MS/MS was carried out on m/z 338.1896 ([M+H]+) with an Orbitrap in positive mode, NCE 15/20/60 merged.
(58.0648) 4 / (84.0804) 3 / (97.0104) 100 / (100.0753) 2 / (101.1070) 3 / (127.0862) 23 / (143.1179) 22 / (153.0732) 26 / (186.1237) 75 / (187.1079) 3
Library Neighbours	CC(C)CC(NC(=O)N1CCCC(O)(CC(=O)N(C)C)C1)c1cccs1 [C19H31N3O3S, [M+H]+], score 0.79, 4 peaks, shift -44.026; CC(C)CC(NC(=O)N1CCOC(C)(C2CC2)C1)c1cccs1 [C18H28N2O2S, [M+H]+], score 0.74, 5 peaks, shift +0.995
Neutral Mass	337.1824
Candidate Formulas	C17H27N3O2S (-0.2 ppm), C15H29FNO4P (+1.5 ppm), C19H28ClNO2 (+4.3 ppm); 14 CHNOPSFCl formulas within 5 ppm
Formula	C17H27N3O2S
Fragments	186.1237 C8H16N3O2+, 153.0732 C9H13S+, 97.0104 C5H5S+
Groups	amide, urea, thiophene
Smiles	CC(=O)N1CCCN(C(=O)NC(CC(C)C)c2cccs2)CC1
